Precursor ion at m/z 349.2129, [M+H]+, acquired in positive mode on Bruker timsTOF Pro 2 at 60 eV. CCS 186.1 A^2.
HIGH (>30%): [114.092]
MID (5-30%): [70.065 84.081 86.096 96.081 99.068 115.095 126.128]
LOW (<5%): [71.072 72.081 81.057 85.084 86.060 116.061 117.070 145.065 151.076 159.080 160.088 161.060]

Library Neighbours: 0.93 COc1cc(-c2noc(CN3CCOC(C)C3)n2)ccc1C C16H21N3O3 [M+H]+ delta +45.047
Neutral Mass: 348.2049
Candidate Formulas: C19H28N2O4 (+2.1 ppm), C18H33ClO4 (-3.2 ppm), C14H29ClN6O2 (+4.5 ppm), C14H28F4N2O3 (+5.8 ppm), C14H26F2N6O2 (-8.3 ppm); 31 CHNOPSFCl formulas within 10 ppm
Formula: C19H28N2O4
Fragments: 145.065 C10H9O+, 114.092 C6H12NO+, 99.068 C5H9NO+, 96.081 C6H10N+, 86.096 C5H12N+, 84.081 C5H10N+, 72.081 C4H10N+, 70.065 C4H8N+
Rdbe: 7
Name: 1-[2-(3,4-dimethoxyphenyl)pyrrolidin-1-yl]-2-(2-methylmorpholin-4-yl)ethan-1-one
Smiles: COc1ccc(C2CCCN2C(=O)CN2CCOC(C)C2)cc1OC
